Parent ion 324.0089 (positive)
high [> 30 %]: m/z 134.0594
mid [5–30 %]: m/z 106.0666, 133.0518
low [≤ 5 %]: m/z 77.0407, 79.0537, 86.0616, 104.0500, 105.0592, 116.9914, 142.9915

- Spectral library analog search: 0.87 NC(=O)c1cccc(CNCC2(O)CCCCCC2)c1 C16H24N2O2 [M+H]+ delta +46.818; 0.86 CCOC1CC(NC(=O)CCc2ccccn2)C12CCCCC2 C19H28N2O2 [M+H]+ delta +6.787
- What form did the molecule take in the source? [M+H-H2O]+
- Write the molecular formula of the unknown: C14H12ClNO5S
- Which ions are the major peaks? 134.0594 C8H8NO+; 133.0518 C8H7NO+; 106.0666 C7H8N+
- Identify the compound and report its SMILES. Cc1cc(NS(=O)(=O)c2cccc(Cl)c2O)ccc1C(=O)O
- MS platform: Bruker timsTOF Pro 2
- Energy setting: 40 eV
- CCS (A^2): 168.8
